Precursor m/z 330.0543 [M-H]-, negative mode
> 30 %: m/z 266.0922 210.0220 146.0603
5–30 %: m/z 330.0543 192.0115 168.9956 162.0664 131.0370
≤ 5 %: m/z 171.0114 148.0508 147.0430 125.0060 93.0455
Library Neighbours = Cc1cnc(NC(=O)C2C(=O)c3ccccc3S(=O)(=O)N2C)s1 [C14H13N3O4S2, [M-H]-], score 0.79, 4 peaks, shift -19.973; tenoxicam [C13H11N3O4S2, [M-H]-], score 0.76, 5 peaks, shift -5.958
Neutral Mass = 331.0627
Formula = C15H13N3O4S
Precursor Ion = C15H12N3O4S-
Fragments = 266.0922 C15H12N3O2-, 210.0220 C9H8NO3S-, 192.0115 C9H6NO2S-, 162.0664 C8H8N3O-, 146.0603 C9H8NO-, 131.0370 C8H5NO-
Class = Organoheterocyclic compounds > Benzothiazines
Groups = amide; sulfonamide; benzene ring; pyridine
Smiles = CN1C(C(=O)Nc2ccccn2)=C(O)c2ccccc2S1(=O)=O
Name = piroxicam
Instrument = Orbitrap ID-X
Collision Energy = 20% (normalized)
